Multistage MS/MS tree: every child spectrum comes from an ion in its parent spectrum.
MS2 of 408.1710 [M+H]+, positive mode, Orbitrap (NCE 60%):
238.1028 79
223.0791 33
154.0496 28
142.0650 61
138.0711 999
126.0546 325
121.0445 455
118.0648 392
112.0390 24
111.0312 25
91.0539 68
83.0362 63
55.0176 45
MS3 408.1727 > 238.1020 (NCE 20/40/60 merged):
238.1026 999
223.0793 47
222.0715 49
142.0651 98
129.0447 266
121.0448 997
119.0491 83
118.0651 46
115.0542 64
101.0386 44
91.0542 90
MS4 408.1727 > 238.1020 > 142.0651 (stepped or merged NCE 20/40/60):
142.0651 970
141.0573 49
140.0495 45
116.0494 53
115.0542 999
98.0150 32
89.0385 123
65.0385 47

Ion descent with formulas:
C23H23FN3O3+ -(C7H10N2O3)-> C16H13FN+ -(C6H5F)-> C10H8N+
Formula: C23H22FN3O3
Smiles: COc1cc(CCC(=O)NCC(c2ccc(F)cc2)c2c[nH]c3ccccc23)on1
